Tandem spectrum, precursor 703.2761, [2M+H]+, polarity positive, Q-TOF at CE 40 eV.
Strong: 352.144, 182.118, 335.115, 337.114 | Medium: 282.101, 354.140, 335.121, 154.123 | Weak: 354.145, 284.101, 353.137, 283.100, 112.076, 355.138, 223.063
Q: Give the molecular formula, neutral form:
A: C17H22ClN3O3
Q: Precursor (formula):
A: C34H45Cl2N6O6+
Q: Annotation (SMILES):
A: CC(C)C(=O)N1CCCC(C(=O)Nc2ccc(Cl)c(C(N)=O)c2)C1
